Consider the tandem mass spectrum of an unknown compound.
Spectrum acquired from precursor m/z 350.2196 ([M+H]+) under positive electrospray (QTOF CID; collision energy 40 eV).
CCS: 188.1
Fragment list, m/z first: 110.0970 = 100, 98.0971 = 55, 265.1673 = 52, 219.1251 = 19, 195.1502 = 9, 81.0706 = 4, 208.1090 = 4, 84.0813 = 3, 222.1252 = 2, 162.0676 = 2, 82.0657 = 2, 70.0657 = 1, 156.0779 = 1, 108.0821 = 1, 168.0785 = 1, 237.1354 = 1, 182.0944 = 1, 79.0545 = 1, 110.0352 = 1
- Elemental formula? C17H27N5O3
- Structure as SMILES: CCOC(=O)c1c[nH]n(C2CCN(C(C)C(=O)NC3CC3)CC2)c1=N
